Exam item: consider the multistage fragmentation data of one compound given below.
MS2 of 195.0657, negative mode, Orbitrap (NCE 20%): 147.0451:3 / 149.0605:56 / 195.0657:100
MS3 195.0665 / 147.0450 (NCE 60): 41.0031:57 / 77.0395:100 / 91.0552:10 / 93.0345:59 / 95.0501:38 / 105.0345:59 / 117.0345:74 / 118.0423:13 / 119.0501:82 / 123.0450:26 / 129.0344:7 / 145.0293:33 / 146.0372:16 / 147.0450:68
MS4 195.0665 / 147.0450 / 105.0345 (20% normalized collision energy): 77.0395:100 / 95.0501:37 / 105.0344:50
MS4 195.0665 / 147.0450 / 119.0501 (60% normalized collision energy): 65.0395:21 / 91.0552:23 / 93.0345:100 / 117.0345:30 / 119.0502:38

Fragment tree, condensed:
C10H11O4-, minus CH4O2 gives C9H7O2-, minus C2H2O gives C7H5O-
C10H11O4-, minus CH4O2 gives C9H7O2-, minus CO gives C8H7O-
Question: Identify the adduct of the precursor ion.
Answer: [M-H]-
Question: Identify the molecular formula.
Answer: C10H12O4
Question: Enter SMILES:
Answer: O=C(O)C(O)CCc1ccc(O)cc1
